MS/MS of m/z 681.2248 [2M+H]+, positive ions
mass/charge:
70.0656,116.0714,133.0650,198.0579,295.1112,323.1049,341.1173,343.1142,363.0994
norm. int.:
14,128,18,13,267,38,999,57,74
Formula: C15H20N2O5S
Precursor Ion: C30H41N4O10S2+
Fragments: 295.1112 C14H19N2O3S+; 116.0714 C5H10NO2+
Smiles: CNS(=O)(=O)c1ccc(CCC(=O)N2CCCC2C(=O)O)cc1
Instrument: Bruker timsTOF Pro 2
Collision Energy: stepped 20/40/60 eV
Ccs: 234.8
